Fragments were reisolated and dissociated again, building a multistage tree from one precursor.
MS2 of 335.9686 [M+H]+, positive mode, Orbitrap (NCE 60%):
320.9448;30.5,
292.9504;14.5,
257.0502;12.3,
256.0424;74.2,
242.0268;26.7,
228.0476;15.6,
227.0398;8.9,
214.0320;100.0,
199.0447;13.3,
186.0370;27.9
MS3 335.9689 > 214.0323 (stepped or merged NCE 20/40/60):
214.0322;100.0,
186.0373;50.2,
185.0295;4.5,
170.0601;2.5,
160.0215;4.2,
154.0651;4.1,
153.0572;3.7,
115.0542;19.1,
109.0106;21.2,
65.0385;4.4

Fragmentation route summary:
C14H11BrNO2S+ -(C2H3BrO)-> C12H8NOS+
Provide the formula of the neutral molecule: C14H10BrNO2S. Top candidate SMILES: COc1cc(-c2nc3ccccc3s2)cc(Br)c1O.
